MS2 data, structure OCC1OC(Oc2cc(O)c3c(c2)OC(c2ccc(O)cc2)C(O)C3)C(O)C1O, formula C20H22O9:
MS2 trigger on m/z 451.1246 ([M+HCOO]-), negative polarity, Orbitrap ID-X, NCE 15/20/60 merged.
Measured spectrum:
dominant [above 30% of base peak]: m/z 273.075 [C15H13O5-]
intermediate [5-30%]: m/z 95.050 [C6H7O-]	97.029 [C5H5O2-]	123.045 [C7H7O2-]	137.024 [C7H5O3-]	187.076 [C12H11O2-]	189.055 [C11H9O3-]	205.086 [C12H13O3-]	405.116 [C20H21O9-]
minor [below 5%]: m/z 93.034 [C6H5O-]	135.045 [C8H7O2-]	139.040 [C7H7O3-]
